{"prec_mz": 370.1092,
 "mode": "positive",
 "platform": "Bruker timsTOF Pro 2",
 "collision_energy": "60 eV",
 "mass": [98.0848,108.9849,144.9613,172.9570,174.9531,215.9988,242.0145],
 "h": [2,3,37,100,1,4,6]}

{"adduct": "[M+H]+", "formula": "C17H21Cl2N3O2", "smiles": "O=C(CN1CCN(C(=O)c2cc(Cl)cc(Cl)c2)CC1)N1CCCC1", "name": "2-[4-(3,5-dichlorobenzoyl)piperazin-1-yl]-1-(pyrrolidin-1-yl)ethan-1-one"}
